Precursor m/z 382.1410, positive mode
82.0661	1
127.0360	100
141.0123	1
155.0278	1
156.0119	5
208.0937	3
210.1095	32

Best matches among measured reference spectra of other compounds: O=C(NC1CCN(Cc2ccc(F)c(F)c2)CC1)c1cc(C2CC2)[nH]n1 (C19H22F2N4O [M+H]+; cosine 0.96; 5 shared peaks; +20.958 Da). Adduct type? [M+H]+. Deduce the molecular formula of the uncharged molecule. C18H21F2N3O2S. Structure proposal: COCc1nc(C(=O)NC2CCN(Cc3ccc(F)c(F)c3)CC2)cs1. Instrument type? Bruker timsTOF Pro 2. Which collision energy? 40 eV.
